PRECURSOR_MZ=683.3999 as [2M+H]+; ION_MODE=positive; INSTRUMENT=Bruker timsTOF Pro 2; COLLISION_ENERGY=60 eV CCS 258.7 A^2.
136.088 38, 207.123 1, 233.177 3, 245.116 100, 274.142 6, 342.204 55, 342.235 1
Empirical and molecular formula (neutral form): C17H23N7O. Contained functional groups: urea; pyrazole. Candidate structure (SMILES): C(c1nnc2n1CCCC2)n1cc(NC(=O)N2CCC=C(C)C2)cn1.
